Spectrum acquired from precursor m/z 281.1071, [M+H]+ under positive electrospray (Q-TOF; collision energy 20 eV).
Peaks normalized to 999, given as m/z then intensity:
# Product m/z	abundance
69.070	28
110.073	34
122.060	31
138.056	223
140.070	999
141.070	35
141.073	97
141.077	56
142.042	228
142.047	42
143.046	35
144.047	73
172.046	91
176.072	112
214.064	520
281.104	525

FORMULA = C12H16N4O2S
SMILES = CC1CC(C(=O)Nc2nc(C3CC3)ns2)CC(=O)N1
